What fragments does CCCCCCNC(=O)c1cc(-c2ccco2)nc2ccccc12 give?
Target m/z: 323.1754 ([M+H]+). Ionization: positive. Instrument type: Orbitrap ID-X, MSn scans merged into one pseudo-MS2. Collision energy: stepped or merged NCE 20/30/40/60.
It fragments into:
abundant, above 30% of base peak: 167.0729,168.0808,196.0756,281.1286,323.1751 | less abundant, 5-30%: 139.0542,140.0494,166.0651,195.0678,212.0707,239.0816,265.0972,266.1051 | low abundance, below 5%: 113.0385,128.0494,133.0396
